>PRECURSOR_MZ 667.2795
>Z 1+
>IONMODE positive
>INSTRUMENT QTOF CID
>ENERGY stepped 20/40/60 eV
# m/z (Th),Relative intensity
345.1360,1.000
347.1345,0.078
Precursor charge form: [2M+Na]+. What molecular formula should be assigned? C15H22N4O2S. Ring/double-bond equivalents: 7.
